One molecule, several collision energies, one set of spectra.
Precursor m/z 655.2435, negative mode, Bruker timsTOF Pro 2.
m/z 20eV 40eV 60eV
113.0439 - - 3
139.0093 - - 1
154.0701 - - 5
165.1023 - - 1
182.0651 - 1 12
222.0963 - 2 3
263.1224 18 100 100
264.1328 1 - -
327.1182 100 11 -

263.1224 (C14H19N2OS-) becomes the base peak at high energy, while 327.1182 (C15H20FN2O3S-) holds that role at low energy.
Adduct: [2M-H]-
Formula: C15H21FN2O3S
Smiles: Cc1nc(CC(C)C)c(C(=O)N2CCC(CF)(C(=O)O)C2)s1
